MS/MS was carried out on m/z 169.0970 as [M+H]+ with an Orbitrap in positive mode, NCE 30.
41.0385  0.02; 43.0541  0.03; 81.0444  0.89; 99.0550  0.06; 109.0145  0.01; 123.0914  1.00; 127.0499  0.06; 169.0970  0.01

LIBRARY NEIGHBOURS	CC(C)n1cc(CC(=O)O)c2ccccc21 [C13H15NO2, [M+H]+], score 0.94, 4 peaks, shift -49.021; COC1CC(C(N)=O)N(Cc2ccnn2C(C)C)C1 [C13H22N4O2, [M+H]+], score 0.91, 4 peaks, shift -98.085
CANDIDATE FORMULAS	C8H12N2O2 (-0.9 ppm)
FORMULA	C8H12N2O2
SMILES	CC(C)n1ccc(CC(=O)O)n1
